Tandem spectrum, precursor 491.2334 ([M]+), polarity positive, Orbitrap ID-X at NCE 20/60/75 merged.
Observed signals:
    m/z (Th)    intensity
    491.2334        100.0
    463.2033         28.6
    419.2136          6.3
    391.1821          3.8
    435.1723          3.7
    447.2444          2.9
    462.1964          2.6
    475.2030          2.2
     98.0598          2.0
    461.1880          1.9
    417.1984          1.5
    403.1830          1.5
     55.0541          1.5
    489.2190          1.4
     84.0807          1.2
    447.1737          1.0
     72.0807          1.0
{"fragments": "463.2033 C30H27N2O3+; 435.1723 C28H23N2O3+; 419.2136 C29H27N2O+; 391.1821 C27H23N2O+", "neutral_losses": "C2H4 (ethylene) to 463.2033", "formula": "C32H31N2O3+", "groups": "carboxylic acid, aniline nitrogen, benzene ring", "smiles": "O=C(O)c1ccccc1C1=c2cc3c4c(c2Oc2c1cc1c5c2CCCN5CCC1)CCC[N+]=4CCC3"}
